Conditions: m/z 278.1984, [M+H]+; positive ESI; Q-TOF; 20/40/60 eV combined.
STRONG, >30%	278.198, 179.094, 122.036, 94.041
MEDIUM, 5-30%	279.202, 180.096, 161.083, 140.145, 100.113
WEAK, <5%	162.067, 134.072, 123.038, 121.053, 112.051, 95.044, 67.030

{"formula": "C14H23N5O", "precursor_ion": "C14H24N5O+", "fragments": "179.094 C8H11N4O+, 161.083 C8H9N4+, 140.145 C9H18N+, 122.036 C5H4N3O+, 94.041 C4H4N3+", "smiles": "CC1CCCN(C(C)CNC(=O)c2nccnc2N)C1"}
